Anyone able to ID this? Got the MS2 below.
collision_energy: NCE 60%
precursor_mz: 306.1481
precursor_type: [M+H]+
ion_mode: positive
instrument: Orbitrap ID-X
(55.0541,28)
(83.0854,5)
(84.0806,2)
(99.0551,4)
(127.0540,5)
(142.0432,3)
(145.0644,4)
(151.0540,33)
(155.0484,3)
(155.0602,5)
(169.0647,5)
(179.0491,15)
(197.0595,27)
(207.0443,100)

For [M+H]+ the neutral molecule weighs 306.1481 - 1.0073 = 305.1408.
For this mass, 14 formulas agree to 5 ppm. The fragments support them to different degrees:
C10H17F2N7O2 -1.2 ppm, 95%
C20H19NO2 -2.5 ppm, 95%
C11H21FN5O2P -2.8 ppm, 94%
Equal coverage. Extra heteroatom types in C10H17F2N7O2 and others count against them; C20H19NO2 stands (-2.5 ppm, RDBE 12).
Given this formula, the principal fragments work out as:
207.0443 C14H7O2+, loss of C6H13N
197.0595 C13H9O2+, loss of C7H11N
179.0491 C13H7O+, loss of C7H13NO
151.0540 C12H7+, loss of C8H13NO2
55.0541 C4H7+, loss of C16H13NO2
Matched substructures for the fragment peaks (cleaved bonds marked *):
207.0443 *C(=O)c1ccc2c(c1)C(=O)c1ccccc1-2
179.0491 *c1ccc2c(c1)C(=O)c1ccccc1-2
This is 2-(4-Methyl-piperidine-1-carbonyl)-fluoren-9-one (C20H19NO2): CC1CCN(C(=O)c2ccc3c(c2)C(=O)c2ccccc2-3)CC1
